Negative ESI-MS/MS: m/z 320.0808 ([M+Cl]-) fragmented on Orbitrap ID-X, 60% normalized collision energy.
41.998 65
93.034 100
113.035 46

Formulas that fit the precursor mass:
C15H15N3O3 (+0.2 ppm), C13H17F2N3S (+1.0 ppm), C12H19ClF3NO (+2.4 ppm), C10H18F3N3OS (-3.0 ppm); 14 CHNOPSFCl formulas within 5 ppm
What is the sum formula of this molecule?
C15H15N3O3
Rings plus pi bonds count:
10
Output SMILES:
CNC(=O)CNC(=O)c1ccnc(Oc2ccccc2)c1
